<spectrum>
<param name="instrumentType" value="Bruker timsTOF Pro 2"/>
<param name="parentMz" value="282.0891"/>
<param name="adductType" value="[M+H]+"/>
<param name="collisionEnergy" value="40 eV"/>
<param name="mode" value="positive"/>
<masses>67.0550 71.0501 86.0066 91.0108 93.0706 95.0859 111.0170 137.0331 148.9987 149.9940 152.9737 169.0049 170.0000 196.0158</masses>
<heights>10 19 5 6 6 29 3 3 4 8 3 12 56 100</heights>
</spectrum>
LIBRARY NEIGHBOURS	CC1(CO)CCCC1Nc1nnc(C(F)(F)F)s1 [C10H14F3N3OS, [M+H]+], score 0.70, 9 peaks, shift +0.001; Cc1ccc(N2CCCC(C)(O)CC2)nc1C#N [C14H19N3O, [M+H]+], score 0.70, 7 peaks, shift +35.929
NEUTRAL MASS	281.0810
FORMULA	C10H14F3N3OS
SMILES	CC(CC1CCCO1)Nc1nnc(C(F)(F)F)s1
